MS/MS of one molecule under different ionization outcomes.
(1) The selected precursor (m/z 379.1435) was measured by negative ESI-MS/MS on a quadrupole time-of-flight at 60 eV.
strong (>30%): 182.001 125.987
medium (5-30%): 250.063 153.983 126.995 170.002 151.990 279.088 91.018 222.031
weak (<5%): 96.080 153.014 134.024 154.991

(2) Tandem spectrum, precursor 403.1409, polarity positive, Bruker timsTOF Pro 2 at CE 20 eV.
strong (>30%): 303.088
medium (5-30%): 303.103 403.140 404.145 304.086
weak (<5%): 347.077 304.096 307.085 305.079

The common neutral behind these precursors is 380.1508 from 379.1435 as [M-H]-, 380.1517 from 403.1409 as [M+Na]+.
formula: C19H25ClN2O4
fragments: from the [M-H]- precursor, 250.063 C13H13ClNO2-, 182.001 C8H5ClNO2-, 153.983 C7H3ClO2-, 126.995 C6H4ClO-, 125.987 C6H3ClO-
smiles: CC(C)(C)OC(=O)N1CCC2(CC1)CCN2C(=O)c1ccc(O)c(Cl)c1
